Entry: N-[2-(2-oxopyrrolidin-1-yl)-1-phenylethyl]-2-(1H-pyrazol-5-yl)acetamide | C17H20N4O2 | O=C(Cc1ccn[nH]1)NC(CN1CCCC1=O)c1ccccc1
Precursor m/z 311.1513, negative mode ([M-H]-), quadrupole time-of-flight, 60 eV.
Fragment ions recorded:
minor, ≤ 5 %:
82.0291 [C4H4NO-]	123.0569 [C6H7N2O-]
intermediate, 5–30 %:
65.0143 [C3HN2-]	79.0299 [C4H3N2-]	107.0249 [C5H3N2O-]
dominant, > 30 %:
81.0460 [C4H5N2-]	84.0454 [C4H6NO-]
Collision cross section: 174.5
